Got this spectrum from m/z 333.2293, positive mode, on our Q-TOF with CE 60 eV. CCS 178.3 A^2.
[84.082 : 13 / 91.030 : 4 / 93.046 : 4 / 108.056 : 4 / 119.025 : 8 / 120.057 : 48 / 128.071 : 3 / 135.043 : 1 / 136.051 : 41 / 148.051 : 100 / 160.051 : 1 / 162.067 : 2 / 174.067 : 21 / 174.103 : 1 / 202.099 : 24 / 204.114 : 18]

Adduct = [M+H]+
Neutral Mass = 332.2212
Formula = C18H28N4O2
Smiles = CCOC1CCCN(C(=O)Nc2cccnc2N2CCCCC2)C1
